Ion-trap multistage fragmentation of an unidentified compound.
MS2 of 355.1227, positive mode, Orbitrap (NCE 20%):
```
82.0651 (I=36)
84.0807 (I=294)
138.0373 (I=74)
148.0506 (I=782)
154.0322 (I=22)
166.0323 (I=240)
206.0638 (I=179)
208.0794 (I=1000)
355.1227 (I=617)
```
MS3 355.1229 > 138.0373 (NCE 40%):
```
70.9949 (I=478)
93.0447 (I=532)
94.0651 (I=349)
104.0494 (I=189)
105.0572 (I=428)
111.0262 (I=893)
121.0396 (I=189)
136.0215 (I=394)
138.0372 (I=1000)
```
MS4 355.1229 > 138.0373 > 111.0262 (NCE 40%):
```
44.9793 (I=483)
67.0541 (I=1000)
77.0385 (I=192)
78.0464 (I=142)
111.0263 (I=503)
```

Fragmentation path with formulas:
C18H19N4O2S+ -(C11H11N3O2)-> C7H8NS+ -(CHN)-> C6H7S+
Q: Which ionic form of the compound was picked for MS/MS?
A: [M+H]+
Q: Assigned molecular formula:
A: C18H18N4O2S
Q: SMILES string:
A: O=C(Cc1cccs1)N1CCC(n2cnc3ncccc3c2=O)CC1
